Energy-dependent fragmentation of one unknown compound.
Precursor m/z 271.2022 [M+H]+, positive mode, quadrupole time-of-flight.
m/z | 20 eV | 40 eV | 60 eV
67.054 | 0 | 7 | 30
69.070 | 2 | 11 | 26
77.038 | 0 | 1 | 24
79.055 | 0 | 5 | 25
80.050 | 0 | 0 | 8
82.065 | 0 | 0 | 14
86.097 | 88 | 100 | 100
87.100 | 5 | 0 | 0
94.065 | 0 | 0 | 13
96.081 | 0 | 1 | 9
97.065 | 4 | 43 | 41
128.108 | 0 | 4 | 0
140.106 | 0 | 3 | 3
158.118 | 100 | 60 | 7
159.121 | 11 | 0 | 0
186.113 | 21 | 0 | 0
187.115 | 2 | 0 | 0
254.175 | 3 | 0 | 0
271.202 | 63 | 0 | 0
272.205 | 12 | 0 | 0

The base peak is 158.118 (C8H16NO2+) when the collision energy is low and 86.097 (C5H12N+) when it is high.
- Which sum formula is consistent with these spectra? C14H26N2O3
- Inferred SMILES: C1CC2(CCO1)CN(C(=O)C(N)CCCC)CCO2
